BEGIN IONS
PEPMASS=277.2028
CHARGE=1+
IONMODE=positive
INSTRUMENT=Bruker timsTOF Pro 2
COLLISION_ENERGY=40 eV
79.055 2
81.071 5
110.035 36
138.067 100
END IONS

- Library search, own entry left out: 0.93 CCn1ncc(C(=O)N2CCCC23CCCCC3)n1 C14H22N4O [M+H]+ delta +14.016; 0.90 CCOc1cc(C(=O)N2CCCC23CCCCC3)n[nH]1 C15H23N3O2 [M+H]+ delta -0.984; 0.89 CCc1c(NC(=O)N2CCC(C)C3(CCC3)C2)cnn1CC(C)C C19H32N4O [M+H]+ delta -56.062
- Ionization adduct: [M+H]+
- Anyone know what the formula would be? C15H24N4O
- Canonical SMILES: CCn1nc(C)c(C(=O)N2CCCC2C2CCCC2)n1
